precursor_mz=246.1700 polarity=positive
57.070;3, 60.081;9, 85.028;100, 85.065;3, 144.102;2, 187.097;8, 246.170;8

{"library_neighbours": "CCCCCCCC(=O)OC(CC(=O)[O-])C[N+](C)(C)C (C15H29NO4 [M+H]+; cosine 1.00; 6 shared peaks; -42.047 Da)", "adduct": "[M]+", "formula": "C12H24NO4+", "precursor_ion": "C12H24NO4+", "fragments": "187.097 C9H15O4+, 85.065 C5H9O+, 85.028 C4H5O2+, 60.081 C3H10N+", "class": "Quaternary ammonium salts", "np_class": "Fatty acids > Fatty esters > Fatty acyl carnitines", "smiles": "CC(C)CC(=O)OC(CC(=O)O)C[N+](C)(C)C", "name": "isovaleryl-l-carnitine", "reported_from": "Panax ginseng", "instrument": "Orbitrap ID-X", "collision_energy": "NCE 30%"}
